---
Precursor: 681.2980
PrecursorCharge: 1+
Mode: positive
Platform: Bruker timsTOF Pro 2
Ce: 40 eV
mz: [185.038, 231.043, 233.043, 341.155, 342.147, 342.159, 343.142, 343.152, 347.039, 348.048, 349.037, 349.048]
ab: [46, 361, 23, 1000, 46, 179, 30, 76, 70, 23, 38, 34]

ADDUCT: [2M+H]+
NEUTRAL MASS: 340.1457
FORMULA: C16H24N2O4S
FRAGMENTS: 231.043 C8H11N2O4S+, 185.038 C7H9N2O2S+
SMILES: CN(CC(=O)OC1CCCCCCC1)S(=O)(=O)c1cccnc1
